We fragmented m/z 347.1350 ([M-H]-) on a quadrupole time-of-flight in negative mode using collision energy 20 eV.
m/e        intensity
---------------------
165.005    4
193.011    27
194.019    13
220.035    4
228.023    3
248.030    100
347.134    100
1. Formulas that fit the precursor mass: C10H21N8O4P (-0.2 ppm), C17H21FN4OS (+0.8 ppm), C21H26Cl2 (+3.2 ppm), C22H18F2N2 (-4.4 ppm), C16H25FO5S (+4.6 ppm); 68 CHNOPSFCl formulas within 10 ppm
2. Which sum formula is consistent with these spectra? C17H21FN4OS
3. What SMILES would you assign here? n1c(-c2ccccc2F)n[nH]c1SC(C)C(=O)N1CCC(C)CC1
